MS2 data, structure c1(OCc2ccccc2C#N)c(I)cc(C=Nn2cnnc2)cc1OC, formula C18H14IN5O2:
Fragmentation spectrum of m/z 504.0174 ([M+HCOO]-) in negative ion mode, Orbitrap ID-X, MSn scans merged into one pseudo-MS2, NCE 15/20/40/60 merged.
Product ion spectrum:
- S (over 30%): 44.9976
- M (5 to 30%): 342.9677 258.9122 126.9042 68.0250 [C2H2N3-]
